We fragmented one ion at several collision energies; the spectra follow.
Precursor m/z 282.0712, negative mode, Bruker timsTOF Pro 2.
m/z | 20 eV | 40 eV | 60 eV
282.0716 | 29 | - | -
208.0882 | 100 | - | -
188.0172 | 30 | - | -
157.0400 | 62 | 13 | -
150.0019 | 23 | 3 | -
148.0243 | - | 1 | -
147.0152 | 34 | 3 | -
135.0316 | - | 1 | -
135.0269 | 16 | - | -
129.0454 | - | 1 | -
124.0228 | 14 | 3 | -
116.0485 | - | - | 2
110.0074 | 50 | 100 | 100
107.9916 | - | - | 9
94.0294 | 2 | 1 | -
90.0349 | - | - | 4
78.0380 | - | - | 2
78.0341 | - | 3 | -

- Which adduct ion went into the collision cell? [M-H]-
- what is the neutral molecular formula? C15H13N3OS
- Output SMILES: N#CCc1ccc(NC(=O)CSc2ccccn2)cc1
